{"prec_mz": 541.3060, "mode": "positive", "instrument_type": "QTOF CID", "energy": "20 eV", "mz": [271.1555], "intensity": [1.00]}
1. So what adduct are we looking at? [2M+H]+
2. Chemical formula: C15H18N4O
